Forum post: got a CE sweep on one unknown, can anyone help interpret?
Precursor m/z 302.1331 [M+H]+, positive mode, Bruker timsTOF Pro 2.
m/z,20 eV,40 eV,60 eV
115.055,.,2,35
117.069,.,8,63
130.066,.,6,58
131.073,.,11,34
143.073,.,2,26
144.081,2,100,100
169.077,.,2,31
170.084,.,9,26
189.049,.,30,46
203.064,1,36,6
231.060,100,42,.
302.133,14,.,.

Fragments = 231.060 C12H11N2OS+, 203.064 C11H11N2S+, 189.049 C10H9N2S+
Formula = C16H19N3OS
Smiles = Cc1cccc(-n2ccnc2SCC(=O)N2CCCC2)c1
